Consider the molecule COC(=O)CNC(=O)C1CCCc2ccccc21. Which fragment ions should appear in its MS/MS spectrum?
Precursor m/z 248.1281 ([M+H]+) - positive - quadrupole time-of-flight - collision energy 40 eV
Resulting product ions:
- Big peaks: 91.0546 [C7H7+] 131.0858 [C10H11+]
- Mid-size peaks: 116.0623 [C9H8+] 129.0704 [C10H9+]
- Small peaks: 115.0538 [C9H7+]
